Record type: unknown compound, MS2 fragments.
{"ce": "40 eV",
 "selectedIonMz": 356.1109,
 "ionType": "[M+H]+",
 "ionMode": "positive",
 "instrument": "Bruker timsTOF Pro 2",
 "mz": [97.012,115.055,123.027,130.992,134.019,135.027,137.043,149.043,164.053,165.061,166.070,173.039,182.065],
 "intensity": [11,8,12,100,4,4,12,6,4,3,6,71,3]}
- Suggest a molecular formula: C15H21N3O3S2
- Compound: (1-{[1-(propan-2-yl)-1H-pyrazol-4-yl]sulfonyl}-4-(thiophen-3-yl)pyrrolidin-3-yl)methanol
- Assigned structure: O=S(=O)(c1cnn(C(C)C)c1)N1CC(CO)C(c2ccsc2)C1
